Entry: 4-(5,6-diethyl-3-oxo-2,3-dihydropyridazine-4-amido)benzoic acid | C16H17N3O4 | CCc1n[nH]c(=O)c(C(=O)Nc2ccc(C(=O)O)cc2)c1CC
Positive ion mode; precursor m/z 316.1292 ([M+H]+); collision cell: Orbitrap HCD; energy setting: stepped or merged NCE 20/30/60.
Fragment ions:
| m/z | rel. int. | ion |
|---|---|---|
| 56.0492 | 65 |  |
| 67.0539 | 89 |  |
| 92.0491 | 69 | C6H6N+ |
| 95.0488 | 128 | C6H7O+ |
| 95.0600 | 84 | C5H7N2+ |
| 120.0442 | 916 | C7H6NO+ |
| 197.0920 | 999 |  |
| 298.1192 | 88 | C16H16N3O3+ |
